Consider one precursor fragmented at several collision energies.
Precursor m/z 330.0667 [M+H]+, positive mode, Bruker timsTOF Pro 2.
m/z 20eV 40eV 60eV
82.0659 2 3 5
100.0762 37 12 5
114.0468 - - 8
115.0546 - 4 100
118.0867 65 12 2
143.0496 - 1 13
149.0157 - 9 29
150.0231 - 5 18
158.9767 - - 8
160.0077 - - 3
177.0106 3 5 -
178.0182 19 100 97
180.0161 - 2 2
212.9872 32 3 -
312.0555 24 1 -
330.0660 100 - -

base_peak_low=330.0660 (C15H18Cl2NO3+); base_peak_high=115.0546 (C9H7+)
1. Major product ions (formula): 312.0555 C15H16Cl2NO2+; 212.9872 C10H7Cl2O+; 150.0231 C9H7Cl+; 149.0157 C9H6Cl+; 143.0496 C10H7O+; 118.0867 C5H12NO2+; 115.0546 C9H7+; 100.0762 C5H10NO+
2. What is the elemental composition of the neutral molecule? C15H17Cl2NO3
3. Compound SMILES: C1(CO)CC(O)CN1C(=O)C1CC1c1ccc(Cl)cc1Cl
